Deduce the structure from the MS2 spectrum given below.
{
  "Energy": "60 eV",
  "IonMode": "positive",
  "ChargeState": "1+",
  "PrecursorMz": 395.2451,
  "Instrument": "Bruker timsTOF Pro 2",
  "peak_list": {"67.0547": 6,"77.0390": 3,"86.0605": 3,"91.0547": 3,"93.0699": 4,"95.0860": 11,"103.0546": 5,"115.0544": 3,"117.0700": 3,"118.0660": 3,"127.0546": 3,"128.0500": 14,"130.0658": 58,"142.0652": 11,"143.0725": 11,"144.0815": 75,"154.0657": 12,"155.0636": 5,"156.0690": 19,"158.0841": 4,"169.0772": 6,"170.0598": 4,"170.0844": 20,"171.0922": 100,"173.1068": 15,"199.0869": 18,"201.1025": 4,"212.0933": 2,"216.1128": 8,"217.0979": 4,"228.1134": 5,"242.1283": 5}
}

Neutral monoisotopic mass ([M+H]+): 395.2451 - 1.0073 = 394.2378 Da
Formula: C23H30N4O2, +2.4 ppm, RDBE 11 (one of 46 candidates at 10 ppm).
The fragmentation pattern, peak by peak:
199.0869 C12H11N2O+, loss of C11H20N2O
171.0922 C11H11N2+, loss of C12H20N2O2
170.0844 C11H10N2+, loss of C12H21N2O2
156.0690 C10H8N2+, loss of C13H23N2O2
130.0658 C9H8N+, loss of C14H23N3O2
Give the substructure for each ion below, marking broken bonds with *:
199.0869 *C(=O)c1cc(N(C)C)nc2ccccc12
171.0922 *c1cc(N(C)C)nc2ccccc12
170.0844 *c1cc(N(C)C)nc2ccccc12
130.0658 *c1cc(*)c2ccccc2n1
The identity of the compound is CC(=O)N1CCN(C(=O)c2cc(N(C)C)nc3ccccc23)CC12CCCCC2, formula C23H30N4O2.
